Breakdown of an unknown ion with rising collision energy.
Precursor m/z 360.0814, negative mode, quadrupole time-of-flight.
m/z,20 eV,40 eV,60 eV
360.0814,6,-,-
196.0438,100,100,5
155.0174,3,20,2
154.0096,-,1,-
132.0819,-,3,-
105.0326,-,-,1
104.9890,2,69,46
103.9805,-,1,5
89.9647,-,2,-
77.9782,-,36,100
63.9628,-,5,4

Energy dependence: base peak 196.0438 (C9H10NO2S-) at low CE -> 77.9782 (CH2O2S-) at high CE.
Ion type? [M-H]-. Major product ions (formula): 196.0438 C9H10NO2S-, 155.0174 C7H7O2S-, 104.9890 C2H3NO2S-, 77.9782 CH2O2S-. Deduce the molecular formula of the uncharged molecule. C17H16FN3O3S. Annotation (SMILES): CC(NS(=O)(=O)Cc1ccccc1)c1nc(-c2ccc(F)cc2)no1.
